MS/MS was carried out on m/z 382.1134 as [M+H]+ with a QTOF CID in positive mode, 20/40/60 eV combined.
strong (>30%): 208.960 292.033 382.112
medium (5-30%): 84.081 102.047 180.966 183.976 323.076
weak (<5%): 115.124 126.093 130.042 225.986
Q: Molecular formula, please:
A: C17H24BrN3O2
Q: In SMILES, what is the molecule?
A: CNCC1CCCN1C(=O)CC(NC(C)=O)c1ccc(Br)cc1
